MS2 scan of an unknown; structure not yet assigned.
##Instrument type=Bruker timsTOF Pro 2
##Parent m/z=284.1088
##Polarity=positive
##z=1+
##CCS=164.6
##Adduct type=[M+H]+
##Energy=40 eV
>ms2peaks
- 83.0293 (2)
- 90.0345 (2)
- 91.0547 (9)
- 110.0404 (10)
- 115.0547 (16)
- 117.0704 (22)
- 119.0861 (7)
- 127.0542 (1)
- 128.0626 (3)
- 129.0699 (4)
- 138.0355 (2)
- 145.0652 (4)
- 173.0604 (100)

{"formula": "C17H14FNO2", "groups": "amide; benzene ring; furan; aryl fluoride", "smiles": "Cc1ccc2oc(C(=O)Nc3ccccc3F)c(C)c2c1"}
